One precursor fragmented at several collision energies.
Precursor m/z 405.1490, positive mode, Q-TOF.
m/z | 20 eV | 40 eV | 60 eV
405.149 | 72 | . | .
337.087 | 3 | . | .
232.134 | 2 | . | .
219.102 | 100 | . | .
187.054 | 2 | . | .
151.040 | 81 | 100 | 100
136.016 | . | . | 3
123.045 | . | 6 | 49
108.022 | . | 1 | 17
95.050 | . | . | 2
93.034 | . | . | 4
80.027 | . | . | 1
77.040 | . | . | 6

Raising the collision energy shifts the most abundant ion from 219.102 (C13H15O3+) to 151.040 (C8H7O3+).
adduct	[M+H]+
fragments	219.102 C13H15O3+, 151.040 C8H7O3+, 123.045 C7H7O2+
formula	C20H24N2O5S
smiles	O(C)c1cc(C(=O)N(C)c2nc(CC(=O)OC)cs2)ccc1OC1CCCC1
